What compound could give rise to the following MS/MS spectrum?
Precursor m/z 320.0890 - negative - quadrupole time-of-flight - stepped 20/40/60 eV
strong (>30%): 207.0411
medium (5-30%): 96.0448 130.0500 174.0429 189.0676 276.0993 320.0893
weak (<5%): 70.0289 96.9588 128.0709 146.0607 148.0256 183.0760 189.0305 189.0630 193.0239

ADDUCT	[M-H]-
NEUTRAL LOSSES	CO2 (carbon dioxide) to 276.0993
FORMULA	C14H15N3O6
RDBE	9
SMILES	O=C(O)C1COCCN1C(=O)CCc1nc(-c2ccco2)no1
